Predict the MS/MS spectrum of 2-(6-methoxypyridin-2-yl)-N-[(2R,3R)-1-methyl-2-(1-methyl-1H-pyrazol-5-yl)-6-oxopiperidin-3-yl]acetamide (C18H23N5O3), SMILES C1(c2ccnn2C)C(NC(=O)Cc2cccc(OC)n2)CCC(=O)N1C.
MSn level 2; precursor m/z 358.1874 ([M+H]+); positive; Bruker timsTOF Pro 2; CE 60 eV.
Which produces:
strong (>30%): 122.0605 [C7H8NO+] 150.1029 [C8H12N3+]
medium (5-30%): 77.0389 [C6H5+] 79.0420 [C5H5N+] 79.0546 92.0501 [C6H6N+] 94.0655 [C6H8N+] 95.0607 [C5H7N2+] 107.0372 109.0765 [C6H9N2+] 133.0765 [C8H9N2+] 136.0875 [C7H10N3+] 178.0977 [C9H12N3O+]
weak (<5%): 119.0602 [C7H7N2+] 124.0873 [C6H10N3+] 150.0552 [C8H8NO2+]
